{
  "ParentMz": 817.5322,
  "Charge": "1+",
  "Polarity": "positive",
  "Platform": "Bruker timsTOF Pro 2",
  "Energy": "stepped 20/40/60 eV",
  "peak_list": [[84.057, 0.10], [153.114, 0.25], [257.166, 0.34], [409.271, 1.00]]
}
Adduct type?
[2M+H]+
Empirical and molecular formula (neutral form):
C23H32N6O
Major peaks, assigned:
409.271 C23H33N6O+, 257.166 C16H21N2O+, 153.114 C7H13N4+
Count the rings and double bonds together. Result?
11
List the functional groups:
tertiary amine, urea, benzene ring, pyrrolidine
Candidate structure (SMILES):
C1(c2nncn2C)CCCN1C(=O)NC1CCC2CN(Cc3ccccc3)CC2C1
